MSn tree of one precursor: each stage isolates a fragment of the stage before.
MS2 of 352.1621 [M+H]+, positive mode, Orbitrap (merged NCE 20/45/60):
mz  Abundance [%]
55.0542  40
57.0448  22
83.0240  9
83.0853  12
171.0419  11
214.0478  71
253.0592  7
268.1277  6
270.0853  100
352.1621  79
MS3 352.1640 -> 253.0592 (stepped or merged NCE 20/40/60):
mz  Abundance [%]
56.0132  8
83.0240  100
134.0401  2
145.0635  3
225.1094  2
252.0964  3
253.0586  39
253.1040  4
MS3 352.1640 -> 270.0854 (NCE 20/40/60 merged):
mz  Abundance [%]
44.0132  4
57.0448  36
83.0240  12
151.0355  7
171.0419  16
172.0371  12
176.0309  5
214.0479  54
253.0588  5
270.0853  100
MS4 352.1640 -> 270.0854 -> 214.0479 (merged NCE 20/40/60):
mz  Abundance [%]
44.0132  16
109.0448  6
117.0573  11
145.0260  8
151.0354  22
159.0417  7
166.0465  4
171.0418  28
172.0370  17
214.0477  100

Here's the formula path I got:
C18H21F3N3O+ -(C6H13N)-> C12H8F3N2O+
C18H21F3N3O+ -(C6H10)-> C12H11F3N3O+ -(C2H4N2)-> C10H7F3NO+
MolecularFormula: C18H20F3N3O. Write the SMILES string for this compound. COc1cc(-c2ccc(C(F)(F)F)cc2)nc(NC2CCCCC2)n1.
